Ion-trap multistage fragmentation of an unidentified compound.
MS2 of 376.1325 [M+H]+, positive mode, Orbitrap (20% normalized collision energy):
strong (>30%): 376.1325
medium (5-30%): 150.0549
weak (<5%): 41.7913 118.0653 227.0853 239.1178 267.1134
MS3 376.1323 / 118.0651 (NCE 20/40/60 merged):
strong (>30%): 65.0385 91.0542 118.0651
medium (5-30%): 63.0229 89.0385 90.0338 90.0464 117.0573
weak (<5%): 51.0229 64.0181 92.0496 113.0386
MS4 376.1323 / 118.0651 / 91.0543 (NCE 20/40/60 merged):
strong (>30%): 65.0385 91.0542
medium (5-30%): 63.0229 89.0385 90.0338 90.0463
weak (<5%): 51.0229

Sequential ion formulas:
C18H22N3O4S+, minus C10H14N2O4S gives C8H8N+, minus CHN gives C7H7+
{"formula": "C18H21N3O4S", "smiles": "CCNS(=O)(=O)c1ccc2c(c1)N(C(=O)Cc1ccc(OC)cn1)CC2"}
